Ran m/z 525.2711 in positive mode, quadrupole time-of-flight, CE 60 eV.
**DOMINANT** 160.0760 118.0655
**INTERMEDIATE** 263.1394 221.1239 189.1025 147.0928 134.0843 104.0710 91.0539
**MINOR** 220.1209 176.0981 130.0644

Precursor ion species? [2M+H]+. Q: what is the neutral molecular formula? C14H18N2O3. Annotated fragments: 263.1394 C14H19N2O3+; 189.1025 C11H13N2O+; 160.0760 C10H10NO+; 147.0928 C9H11N2+; 134.0843 C8H10N2+; 118.0655 C8H8N+; 104.0710 C4H10NO2+; 91.0539 C7H7+. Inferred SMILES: CCOC(=O)CNC1CC(=O)N(c2ccccc2)C1. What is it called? ethyl 2-[(5-oxo-1-phenylpyrrolidin-3-yl)amino]acetate.
